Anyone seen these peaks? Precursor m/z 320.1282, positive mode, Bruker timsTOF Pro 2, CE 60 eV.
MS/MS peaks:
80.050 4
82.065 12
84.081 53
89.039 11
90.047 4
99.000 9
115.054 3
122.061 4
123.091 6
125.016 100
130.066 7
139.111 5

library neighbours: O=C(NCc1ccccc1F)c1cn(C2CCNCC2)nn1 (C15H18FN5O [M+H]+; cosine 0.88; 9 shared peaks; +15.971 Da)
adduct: [M+H]+
neutral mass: 319.1200
candidate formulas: C15H18ClN5O (+2.9 ppm), C15H26ClNS2 (+4.4 ppm), C12H21F4NO2S (-6.2 ppm); 48 CHNOPSFCl formulas within 10 ppm
formula: C15H18ClN5O
diagnostic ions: 125.016 = chlorobenzyl, 84.081 = tetrahydropyridinium (piperidine type)
groups: amide, secondary amine, benzene ring, piperidine, aryl chloride
smiles: c1cccc(CNC(=O)c2cn(C3CCNCC3)nn2)c1Cl
